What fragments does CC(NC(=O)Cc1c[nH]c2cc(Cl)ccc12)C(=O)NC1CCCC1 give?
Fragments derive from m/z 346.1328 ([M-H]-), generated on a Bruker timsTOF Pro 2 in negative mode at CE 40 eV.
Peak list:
TALL: 155.1186 [C8H15N2O-] / 162.0116 [C9H5ClN-] | MEDIUM: 138.0927 [C8H12NO-] / 164.0271 [C9H7ClN-] / 181.0971 [C9H13N2O2-] / 190.0064 [C10H5ClNO-] / 346.1330 [C18H21ClN3O2-] | SHORT: 84.0816 [C5H10N-] / 87.0562 [C3H7N2O-] / 139.0886 [C7H11N2O-] / 150.0110 [C8H5ClN-]
Collision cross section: 188.0
